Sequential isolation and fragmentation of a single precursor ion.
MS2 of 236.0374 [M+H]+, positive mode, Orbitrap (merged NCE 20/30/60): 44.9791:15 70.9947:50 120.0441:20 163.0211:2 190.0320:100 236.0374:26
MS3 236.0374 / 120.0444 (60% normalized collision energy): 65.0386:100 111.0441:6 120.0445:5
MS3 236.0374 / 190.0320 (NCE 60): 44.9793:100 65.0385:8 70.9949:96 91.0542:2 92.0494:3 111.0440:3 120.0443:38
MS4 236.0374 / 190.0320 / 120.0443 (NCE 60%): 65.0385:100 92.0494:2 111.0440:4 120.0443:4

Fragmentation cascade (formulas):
C11H10NO3S+, minus CH2O2 gives C10H8NOS+
formula: C11H9NO3S
smiles: O=C(O)Cc1csc(-c2ccc(O)cc2)n1
